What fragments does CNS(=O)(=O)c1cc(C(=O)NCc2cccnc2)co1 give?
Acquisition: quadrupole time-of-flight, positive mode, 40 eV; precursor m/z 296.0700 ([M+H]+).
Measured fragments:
strong (>30%): 92.050 [C6H6N+] 107.061 [C6H7N2+] 188.001 [C6H6NO4S+]
medium (5-30%): 80.050 [C5H6N+] 83.013 130.066 131.071 296.071 [C12H14N3O4S+]
CCS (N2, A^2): 177.3
